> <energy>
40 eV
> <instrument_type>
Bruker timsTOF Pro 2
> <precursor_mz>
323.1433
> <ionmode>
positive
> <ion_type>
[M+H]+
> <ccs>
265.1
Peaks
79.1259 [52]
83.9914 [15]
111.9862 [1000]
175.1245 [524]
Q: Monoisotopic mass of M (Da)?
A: 322.1351
Q: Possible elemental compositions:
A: C16H22N2O3S (+2.8 ppm), C14H24FO5P (+4.6 ppm), C18H20F2O3 (-6.3 ppm), C21H22OS (-9.7 ppm); 45 CHNOPSFCl formulas within 10 ppm
Q: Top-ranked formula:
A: C16H22N2O3S
Q: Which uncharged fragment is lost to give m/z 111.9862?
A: C12H21NO2
Q: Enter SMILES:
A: CC(C)(C)OC(=O)C12CCCC1CN(C(=O)c1cscn1)C2
Q: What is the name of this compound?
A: tert-butyl (3aS,6aR)-2-(1,3-thiazole-4-carbonyl)-octahydrocyclopenta[c]pyrrole-3a-carboxylate
